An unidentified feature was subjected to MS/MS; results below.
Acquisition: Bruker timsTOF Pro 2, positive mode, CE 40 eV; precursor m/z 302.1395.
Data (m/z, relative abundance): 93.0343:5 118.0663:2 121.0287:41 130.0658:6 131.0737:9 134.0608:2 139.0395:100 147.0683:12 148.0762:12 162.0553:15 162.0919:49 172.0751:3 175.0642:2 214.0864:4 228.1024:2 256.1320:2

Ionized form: [M+H]+
Q: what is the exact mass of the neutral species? 301.1314
What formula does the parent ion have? C17H20NO4+
Which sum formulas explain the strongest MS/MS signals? 162.0919 C10H12NO+, 162.0553 C9H8NO2+, 147.0683 C9H9NO+, 139.0395 C7H7O3+, 121.0287 C7H5O2+
Proposed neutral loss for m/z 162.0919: C7H8O3
So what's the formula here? C17H19NO4
What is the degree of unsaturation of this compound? 9
Tentative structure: C1CCN(C(=O)c2cc(CO)c(C)o2)c2ccc(OC)cc21
